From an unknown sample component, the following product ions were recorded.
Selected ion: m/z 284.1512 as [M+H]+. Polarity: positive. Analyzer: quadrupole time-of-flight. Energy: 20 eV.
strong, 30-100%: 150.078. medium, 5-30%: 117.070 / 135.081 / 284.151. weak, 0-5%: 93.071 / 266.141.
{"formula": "C15H17N5O", "smiles": "Cc1ccccc1C(CO)Nc1ncnc2c1ncn2C"}
